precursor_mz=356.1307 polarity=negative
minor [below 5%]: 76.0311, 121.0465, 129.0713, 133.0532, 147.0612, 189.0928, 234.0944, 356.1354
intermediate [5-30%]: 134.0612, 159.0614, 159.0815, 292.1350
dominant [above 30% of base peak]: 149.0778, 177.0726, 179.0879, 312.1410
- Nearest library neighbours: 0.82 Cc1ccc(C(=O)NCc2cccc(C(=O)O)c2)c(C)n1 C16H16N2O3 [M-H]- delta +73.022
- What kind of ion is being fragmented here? [M-H]-
- Theoretical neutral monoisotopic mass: 357.1376
- Neutral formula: C20H20FNO4
- Main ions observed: 312.1410 C19H19FNO2-, 179.0879 C11H12FO-, 177.0726 C11H10FO-
- Best-matching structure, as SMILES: O=C(O)c1ccc(C(=O)NCC2(c3ccc(F)cc3)CCOCC2)cc1
- Which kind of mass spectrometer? Bruker timsTOF Pro 2
- CE: 40 eV
- Collision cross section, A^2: 197.4
